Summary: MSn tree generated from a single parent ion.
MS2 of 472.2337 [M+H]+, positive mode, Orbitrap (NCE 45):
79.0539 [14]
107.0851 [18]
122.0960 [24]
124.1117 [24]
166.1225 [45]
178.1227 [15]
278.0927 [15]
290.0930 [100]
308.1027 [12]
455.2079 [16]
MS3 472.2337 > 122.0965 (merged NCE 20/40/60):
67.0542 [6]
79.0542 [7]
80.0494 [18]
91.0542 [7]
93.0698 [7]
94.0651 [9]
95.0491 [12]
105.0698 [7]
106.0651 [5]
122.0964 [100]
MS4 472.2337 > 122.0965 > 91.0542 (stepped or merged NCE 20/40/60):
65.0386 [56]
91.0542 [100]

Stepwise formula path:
C27H30N5O3+ -(C19H18N4O3)-> C8H12N+ -(CH5N)-> C7H7+
Candidate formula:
C27H29N5O3
Which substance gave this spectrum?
Zanubrutinib
What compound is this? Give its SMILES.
C1CC(C2CCNc3c(C(N)=O)c(-c4ccc(Oc5ccccc5)cc4)nn32)CCN1C(=O)C=C
